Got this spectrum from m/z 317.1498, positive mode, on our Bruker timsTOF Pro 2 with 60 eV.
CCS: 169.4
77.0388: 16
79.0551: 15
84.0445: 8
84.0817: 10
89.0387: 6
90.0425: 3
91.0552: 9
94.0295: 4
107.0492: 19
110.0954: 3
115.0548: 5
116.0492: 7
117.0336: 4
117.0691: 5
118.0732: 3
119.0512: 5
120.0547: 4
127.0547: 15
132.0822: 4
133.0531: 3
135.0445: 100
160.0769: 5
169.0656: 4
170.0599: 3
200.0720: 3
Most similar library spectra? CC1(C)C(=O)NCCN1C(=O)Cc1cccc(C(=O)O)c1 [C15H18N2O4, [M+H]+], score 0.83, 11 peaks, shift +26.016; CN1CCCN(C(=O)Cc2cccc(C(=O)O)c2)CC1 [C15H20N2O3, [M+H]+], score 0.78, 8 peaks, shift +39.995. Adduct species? [M+H]+. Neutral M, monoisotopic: 316.1423. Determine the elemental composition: C17H20N2O4. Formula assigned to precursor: C17H21N2O4+. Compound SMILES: O=C(O)c1cccc(CNC(=O)C2CC(=O)N(CC3CC3)C2)c1.
